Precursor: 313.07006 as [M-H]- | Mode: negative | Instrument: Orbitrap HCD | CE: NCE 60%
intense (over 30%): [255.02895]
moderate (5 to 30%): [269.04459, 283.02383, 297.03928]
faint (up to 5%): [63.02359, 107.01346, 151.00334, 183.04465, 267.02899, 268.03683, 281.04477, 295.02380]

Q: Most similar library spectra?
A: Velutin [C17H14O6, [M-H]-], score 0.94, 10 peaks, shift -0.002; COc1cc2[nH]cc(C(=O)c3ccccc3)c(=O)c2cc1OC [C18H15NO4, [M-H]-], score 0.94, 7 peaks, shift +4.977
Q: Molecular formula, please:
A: C17H14O6
Q: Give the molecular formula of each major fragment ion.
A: 297.03928 C16H9O6-, 283.02383 C15H7O6-, 269.04459 C15H9O5-, 255.02895 C14H7O5-, 151.00334 C7H3O4-
Q: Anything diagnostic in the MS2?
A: 151.00334 = flavonoid A-ring RDA ion (1,3A-)
Q: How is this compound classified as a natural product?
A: Shikimates and Phenylpropanoids; Flavonoids
Q: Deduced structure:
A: COc1ccc(-c2cc(=O)c3c(O)cc(O)cc3o2)cc1OC
Q: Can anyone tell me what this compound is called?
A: 4'-METHYLCHRYSOERIOL
